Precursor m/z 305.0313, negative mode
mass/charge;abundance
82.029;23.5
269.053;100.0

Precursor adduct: [M+Cl]-. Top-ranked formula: C12H9F3N2O2. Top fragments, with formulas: 269.053 C12H8F3N2O2-. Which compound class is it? Benzene and substituted derivatives / Anilides. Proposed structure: Cc1oncc1C(=O)Nc1ccc(C(F)(F)F)cc1. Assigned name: leflunomide. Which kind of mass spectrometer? Orbitrap ID-X. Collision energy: NCE 15%.
